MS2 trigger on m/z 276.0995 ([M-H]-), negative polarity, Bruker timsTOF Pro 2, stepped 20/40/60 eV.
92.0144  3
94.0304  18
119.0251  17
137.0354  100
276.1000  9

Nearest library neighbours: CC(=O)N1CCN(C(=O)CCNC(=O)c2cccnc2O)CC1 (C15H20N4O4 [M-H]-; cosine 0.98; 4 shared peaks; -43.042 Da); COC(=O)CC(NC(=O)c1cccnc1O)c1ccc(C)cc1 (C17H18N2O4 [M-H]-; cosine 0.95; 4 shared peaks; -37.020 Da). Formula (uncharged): C13H15N3O4. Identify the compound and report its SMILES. CC(C)N1C(=O)CC(NC(=O)c2cccnc2O)C1=O.
